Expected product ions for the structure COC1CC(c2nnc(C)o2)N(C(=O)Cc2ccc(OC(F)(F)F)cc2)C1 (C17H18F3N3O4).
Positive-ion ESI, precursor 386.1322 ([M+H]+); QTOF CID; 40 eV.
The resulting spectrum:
68.0512|11, 85.0403|12, 100.0764|100, 175.0374|44
CCS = 179.5
